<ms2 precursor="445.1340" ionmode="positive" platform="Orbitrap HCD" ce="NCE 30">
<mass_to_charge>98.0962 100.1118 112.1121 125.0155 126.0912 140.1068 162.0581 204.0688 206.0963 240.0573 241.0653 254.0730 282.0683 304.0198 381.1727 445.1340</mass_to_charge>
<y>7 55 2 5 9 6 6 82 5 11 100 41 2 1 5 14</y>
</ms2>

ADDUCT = [M+H]+
FORMULA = C23H25ClN2O3S
RDBE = 12
GROUPS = amide, benzene ring, indole, piperidine, aryl chloride
SMILES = CC1CCN(C(=O)CS(=O)(=O)c2cn(Cc3ccccc3Cl)c3ccccc23)CC1
